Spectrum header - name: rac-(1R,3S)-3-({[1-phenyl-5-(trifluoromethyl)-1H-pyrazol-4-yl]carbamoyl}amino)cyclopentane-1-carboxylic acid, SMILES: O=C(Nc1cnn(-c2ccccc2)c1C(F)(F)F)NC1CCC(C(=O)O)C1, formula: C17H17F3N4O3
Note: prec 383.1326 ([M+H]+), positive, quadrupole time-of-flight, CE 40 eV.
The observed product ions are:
- 69.0706, 0.04
- 112.0762, 1.00
- 188.0620, 0.03
- 208.0686, 0.05
- 214.0418, 0.03
- 231.0680, 0.03
- 234.0477, 0.07
- 254.0542, 0.03
